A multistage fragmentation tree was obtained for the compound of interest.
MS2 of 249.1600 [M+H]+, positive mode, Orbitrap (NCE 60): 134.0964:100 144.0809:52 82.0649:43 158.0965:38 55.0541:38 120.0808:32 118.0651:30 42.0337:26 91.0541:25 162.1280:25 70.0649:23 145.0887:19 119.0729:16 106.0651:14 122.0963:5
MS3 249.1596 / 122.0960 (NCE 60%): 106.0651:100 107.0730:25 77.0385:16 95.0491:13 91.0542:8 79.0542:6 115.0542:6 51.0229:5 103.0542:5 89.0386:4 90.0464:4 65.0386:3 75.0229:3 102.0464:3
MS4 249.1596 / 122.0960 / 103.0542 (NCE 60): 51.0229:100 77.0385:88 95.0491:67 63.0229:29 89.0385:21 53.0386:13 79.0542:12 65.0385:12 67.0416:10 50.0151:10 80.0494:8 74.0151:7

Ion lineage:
C14H21N2O2+, minus C6H9NO2 gives C8H12N+, minus H5N gives C8H7+
Predicted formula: C14H20N2O2. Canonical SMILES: CCC1CN(C)c2ccccc2CN1CC(=O)O.
